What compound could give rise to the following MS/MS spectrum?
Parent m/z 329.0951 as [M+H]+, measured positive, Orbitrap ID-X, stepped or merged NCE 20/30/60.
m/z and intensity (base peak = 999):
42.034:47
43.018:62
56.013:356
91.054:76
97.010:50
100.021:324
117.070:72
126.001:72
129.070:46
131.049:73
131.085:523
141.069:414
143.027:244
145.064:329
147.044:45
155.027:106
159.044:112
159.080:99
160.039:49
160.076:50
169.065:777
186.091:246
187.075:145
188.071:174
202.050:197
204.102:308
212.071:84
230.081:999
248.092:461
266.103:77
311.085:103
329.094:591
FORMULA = C17H16N2O3S
GROUPS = lactone, urea, benzene ring, piperidine, thiophene
SMILES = O=C1OC2(CCN(C(=O)Nc3cccs3)CC2)c2ccccc21
